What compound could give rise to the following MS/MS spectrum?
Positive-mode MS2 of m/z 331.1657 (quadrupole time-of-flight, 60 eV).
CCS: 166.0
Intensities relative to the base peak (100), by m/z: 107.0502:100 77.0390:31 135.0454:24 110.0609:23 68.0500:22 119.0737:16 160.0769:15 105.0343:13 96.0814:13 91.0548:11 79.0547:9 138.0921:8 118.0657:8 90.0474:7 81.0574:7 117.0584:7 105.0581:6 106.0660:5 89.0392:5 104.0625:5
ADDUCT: [M+H]+
FORMULA: C18H22N2O4
SMILES: c1(C)noc(C)c1CC(C)C(=O)N(C)Cc1ccc(C(=O)O)cc1
